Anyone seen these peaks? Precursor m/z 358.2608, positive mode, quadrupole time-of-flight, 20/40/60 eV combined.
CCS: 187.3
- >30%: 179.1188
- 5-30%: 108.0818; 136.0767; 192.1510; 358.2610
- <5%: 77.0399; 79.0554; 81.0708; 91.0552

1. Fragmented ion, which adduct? [M+H]+
2. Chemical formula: C20H31N5O
3. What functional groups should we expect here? tertiary amine; piperidine; pyrazole
4. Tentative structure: CN(Cc1noc2c1CCCC2)CC1CCCN(C)C1c1ccnn1C
